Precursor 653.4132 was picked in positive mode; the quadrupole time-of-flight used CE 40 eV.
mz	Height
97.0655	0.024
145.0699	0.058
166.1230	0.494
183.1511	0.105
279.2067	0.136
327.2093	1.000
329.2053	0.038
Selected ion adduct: [2M+H]+. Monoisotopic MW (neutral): 326.2028. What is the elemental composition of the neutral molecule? C17H30N2O2S. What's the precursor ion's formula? C34H61N4O4S2+. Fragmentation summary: 327.2093 C17H31N2O2S+; 279.2067 C16H27N2O2+; 183.1511 C10H19N2O+; 166.1230 C10H16NO+; 145.0699 C7H13OS+. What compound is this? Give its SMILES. C1CC(CNC(=O)N2C(C)CC3CCCCC32)(SC)CCO1.
